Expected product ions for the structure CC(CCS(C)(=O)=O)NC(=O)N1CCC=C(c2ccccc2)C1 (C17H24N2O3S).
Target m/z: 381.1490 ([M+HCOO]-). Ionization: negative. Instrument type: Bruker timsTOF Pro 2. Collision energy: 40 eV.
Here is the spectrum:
63.963  33 <O2S-> / 78.985  164 <CH3O2S-> / 103.055  30 <C8H7-> / 131.087  23 <C10H11-> / 158.098  999 <C11H12N-> / 176.040  91 <C6H10NO3S->
